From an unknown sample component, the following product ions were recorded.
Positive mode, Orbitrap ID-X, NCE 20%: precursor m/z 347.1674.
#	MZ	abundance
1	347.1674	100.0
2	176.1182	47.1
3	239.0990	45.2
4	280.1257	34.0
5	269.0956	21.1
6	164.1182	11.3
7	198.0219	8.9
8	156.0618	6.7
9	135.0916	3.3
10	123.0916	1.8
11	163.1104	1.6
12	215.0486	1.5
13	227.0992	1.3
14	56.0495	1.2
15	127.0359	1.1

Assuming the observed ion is [M+H]+, M is 347.1674 - 1.0073 = 346.1601 Da.
There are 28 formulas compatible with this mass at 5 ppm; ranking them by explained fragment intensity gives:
C18H20F2N4O -1.1 ppm, 99%
C21H19FN4 +2.2 ppm, 95%
C8H18F4N10O 0.0 ppm, 88%
C12H22N6O6 +0.1 ppm, 83%
The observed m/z 156.0618 matches C8H8F2N+, which is contained in C18H20F2N4O and absent from C21H19FN4.
We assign C18H20F2N4O, which fits the MS/MS peaks best (-1.1 ppm; RDBE = 10).
Here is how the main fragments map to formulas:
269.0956 C15H12FN3O+, loss of C3H9FN
239.0990 C12H13F2N2O+, loss of C6H8N2
176.1182 C10H14N3+, loss of C8H7F2NO
164.1182 C9H14N3+, loss of C9H7F2NO
156.0618 C8H8F2N+, loss of C10H13N3O
135.0916 C8H11N2+, loss of C10H10F2N2O
Output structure O=C(CN1CCn2nc(C3CC3)cc2C1)NCc1cc(F)cc(F)c1, formula C18H20F2N4O.
